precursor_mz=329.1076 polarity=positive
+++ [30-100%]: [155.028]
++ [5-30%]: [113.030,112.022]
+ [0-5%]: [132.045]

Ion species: [M+H]+. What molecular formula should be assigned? C16H16N4O2S. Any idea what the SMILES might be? Cc1ncsc1CNC(=O)N1CC(Oc2ccc(C#N)cc2)C1. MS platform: Bruker timsTOF Pro 2. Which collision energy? 40 eV. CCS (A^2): 168.9.
